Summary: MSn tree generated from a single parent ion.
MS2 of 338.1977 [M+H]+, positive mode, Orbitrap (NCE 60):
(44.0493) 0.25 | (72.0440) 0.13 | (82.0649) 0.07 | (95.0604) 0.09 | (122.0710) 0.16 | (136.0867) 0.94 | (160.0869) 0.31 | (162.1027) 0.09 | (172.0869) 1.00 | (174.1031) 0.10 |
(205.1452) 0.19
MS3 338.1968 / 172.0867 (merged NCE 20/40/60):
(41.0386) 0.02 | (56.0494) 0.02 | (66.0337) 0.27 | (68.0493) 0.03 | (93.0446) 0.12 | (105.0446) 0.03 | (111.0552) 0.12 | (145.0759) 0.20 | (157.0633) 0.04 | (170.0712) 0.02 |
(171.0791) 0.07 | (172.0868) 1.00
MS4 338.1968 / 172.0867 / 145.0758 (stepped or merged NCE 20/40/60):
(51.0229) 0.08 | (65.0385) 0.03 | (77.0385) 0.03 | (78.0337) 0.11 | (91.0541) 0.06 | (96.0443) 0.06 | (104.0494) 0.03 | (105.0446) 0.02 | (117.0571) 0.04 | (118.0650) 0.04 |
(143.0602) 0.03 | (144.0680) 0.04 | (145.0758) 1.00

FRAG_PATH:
C19H24N5O+, minus C9H14N2O gives C10H10N3+, minus CHN gives C9H9N2+
Identify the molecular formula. C19H23N5O
Translate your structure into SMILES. Cc1ccnc(N2CC3CN(C(=O)Nc4ccccc4C)CC3C2)n1
